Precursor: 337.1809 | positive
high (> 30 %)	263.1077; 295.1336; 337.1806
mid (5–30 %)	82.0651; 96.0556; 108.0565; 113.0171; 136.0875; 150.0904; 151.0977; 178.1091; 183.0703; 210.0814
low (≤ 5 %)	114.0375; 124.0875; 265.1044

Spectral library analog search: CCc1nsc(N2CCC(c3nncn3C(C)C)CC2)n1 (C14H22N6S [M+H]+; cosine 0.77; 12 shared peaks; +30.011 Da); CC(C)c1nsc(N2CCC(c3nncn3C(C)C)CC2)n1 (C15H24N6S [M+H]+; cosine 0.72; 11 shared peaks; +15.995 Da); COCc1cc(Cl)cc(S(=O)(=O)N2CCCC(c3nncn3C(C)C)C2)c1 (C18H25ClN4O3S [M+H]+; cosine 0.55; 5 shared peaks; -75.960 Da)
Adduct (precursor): [M+H]+
Possible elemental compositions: C16H30Cl2N2O (+0.3 ppm), C9H23F3N6O4 (+1.0 ppm), C15H24N6OS (+1.2 ppm), C13H26FN4O3P (+2.9 ppm), C17H24F4O2 (+7.1 ppm); 36 CHNOPSFCl formulas within 10 ppm
Provide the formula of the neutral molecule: C15H24N6OS
Formula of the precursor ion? C15H25N6OS+
Key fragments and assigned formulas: 295.1336 C12H19N6OS+, 263.1077 C11H15N6S+, 136.0875 C7H10N3+
Predicted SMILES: COCCc1nsc(N2CCC(c3nncn3C(C)C)CC2)n1
Compound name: 1-[3-(2-methoxyethyl)-1,2,4-thiadiazol-5-yl]-4-[4-(propan-2-yl)-4H-1,2,4-triazol-3-yl]piperidine
MS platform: Bruker timsTOF Pro 2
Which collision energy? 20/40/60 eV combined
Collision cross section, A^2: 173.9
